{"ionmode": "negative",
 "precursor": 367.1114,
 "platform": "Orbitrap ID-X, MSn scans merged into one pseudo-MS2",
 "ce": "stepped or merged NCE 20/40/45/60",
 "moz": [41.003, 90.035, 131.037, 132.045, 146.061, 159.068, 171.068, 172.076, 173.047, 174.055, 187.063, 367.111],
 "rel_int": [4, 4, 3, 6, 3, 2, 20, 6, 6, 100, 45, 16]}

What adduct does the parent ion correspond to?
[M-H]-
Based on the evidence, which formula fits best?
C20H20N2O3S
Translate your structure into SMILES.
Cc1cc(=O)[nH]c2c(C)cc(S(=O)(=O)N3CCc4ccccc4C3)cc12
